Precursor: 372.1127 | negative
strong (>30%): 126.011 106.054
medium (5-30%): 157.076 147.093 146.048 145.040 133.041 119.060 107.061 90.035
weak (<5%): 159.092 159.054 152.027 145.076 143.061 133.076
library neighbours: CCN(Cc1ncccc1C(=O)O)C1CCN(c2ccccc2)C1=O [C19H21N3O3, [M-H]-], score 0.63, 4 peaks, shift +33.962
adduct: [M-H]-
candidate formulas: C19H20ClN3O3 (+1.8 ppm), C25H15N3O (-4.1 ppm), C12H25ClN3O6P (+8.1 ppm), C12H19N7O5S (+8.4 ppm); 103 CHNOPSFCl formulas within 10 ppm
formula: C19H20ClN3O3
fragments: 126.011 C6H5ClN-; 106.054 C6H6N2-; 90.035 C6H4N-
groups: amide; lactam; alcohol; aniline nitrogen; benzene ring; aryl chloride
smiles: O=C(CO)Nc1cccc(NC2CCCN(c3ccccc3Cl)C2=O)c1
instrument: Bruker timsTOF Pro 2
collision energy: 60 eV
ccs: 201.2
